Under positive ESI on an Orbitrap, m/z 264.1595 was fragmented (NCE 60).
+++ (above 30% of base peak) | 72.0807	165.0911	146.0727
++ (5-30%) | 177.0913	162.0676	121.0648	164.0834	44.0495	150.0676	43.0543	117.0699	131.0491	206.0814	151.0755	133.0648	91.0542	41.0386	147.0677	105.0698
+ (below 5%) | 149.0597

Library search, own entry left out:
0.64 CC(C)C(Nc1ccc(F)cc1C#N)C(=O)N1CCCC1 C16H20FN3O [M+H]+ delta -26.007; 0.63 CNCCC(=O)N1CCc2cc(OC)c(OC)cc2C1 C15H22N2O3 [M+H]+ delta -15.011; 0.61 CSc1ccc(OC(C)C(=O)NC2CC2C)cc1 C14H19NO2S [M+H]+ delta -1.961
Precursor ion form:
[M+H]+
Which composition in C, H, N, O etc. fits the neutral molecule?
C15H21NO3
Give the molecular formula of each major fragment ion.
177.0913 C11H13O2+; 165.0911 C10H13O2+; 164.0834 C10H12O2+; 162.0676 C10H10O2+; 146.0727 C10H10O+; 121.0648 C8H9O+; 72.0807 C4H10N+; 44.0495 C2H6N+
Loss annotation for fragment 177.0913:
C4H9NO
Anything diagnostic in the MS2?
121.0648 = methoxybenzyl
Molecular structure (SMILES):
c12cc(OC)c(OC)cc1CCN(CCC)C(=O)C2
